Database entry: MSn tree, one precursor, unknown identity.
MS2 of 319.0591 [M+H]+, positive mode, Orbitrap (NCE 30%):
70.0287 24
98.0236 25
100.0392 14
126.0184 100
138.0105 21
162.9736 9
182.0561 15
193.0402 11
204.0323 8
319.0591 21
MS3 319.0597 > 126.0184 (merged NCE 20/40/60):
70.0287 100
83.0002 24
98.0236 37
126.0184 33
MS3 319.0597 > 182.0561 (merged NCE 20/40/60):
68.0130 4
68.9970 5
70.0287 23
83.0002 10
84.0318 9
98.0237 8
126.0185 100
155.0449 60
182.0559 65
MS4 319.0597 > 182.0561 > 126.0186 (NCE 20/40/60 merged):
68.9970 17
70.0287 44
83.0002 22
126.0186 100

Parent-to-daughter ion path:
C14H12ClN4O3+ -(C9H8ClN3)-> C5H4NO3+
FORMULA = C14H11ClN4O3
SMILES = COc1cc(C(=O)Nc2cnn(-c3ccccc3Cl)c2)on1
